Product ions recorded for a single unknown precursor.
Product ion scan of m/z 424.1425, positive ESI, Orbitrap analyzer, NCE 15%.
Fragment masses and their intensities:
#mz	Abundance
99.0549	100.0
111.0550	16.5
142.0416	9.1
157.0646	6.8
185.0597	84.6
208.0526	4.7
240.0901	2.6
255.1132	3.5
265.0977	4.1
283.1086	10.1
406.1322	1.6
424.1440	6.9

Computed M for [M+H]+: 424.1425 - 1.0073 = 423.1352
Of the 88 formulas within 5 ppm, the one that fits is C23H22ClN3O3 (+0.6 ppm, RDBE 14).
Identify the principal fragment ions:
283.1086 C16H15N2O3+, loss of C7H8ClN
208.0526 C11H11ClNO+, loss of C12H12N2O2
185.0597 C12H9O2+, loss of C11H14ClN3O
157.0646 C11H9O+, loss of C12H14ClN3O2
142.0416 C7H9ClN+, loss of C16H14N2O3
111.0550 C5H7N2O+, loss of C18H16ClNO2
99.0549 C4H7N2O+, loss of C19H16ClNO2
Rough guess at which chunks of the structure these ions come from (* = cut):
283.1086 *C(=O)CC(C)=NNC(=O)COc1ccc2ccccc2c1
185.0597 *C(=O)COc1ccc2ccccc2c1
157.0646 *COc1ccc2ccccc2c1
142.0416 *Nc1cccc(Cl)c1C
Structure: CC(CC(=O)Nc1cccc(Cl)c1C)=NNC(=O)COc1ccc2ccccc2c1 (C23H22ClN3O3).
